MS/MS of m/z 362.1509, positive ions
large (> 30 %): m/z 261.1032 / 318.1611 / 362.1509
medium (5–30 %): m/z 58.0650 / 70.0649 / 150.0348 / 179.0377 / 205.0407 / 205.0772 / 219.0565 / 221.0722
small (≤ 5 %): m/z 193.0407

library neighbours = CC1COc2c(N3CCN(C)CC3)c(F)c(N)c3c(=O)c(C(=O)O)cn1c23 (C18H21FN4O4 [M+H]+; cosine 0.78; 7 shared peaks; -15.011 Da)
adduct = [M+H]+
formula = C18H20FN3O4
fragments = 318.1611 C17H21FN3O2+; 261.1032 C14H14FN2O2+; 221.0722 C11H10FN2O2+
neutral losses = CO2 (carbon dioxide) to 318.1611
smiles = CC1COc2c(N3CCN(C)CC3)c(F)cc3c(=O)c(C(=O)O)cn1c23
name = Levofloxacin
reported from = Streptomyces hygroscopicus
instrument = Orbitrap ID-X, MSn scans merged into one pseudo-MS2
collision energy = merged NCE 20/30/40/60
